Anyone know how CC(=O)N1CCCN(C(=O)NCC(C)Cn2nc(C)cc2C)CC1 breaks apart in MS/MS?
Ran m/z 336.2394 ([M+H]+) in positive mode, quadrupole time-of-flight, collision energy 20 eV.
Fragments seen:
30-100%: [194.1297]
5-30%: [143.1184 275.1758 336.2398]
CCS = 176.0
